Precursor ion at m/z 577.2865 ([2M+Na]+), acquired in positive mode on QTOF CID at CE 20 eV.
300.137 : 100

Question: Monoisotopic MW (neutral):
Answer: 277.1478
Question: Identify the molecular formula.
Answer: C16H20FNO2
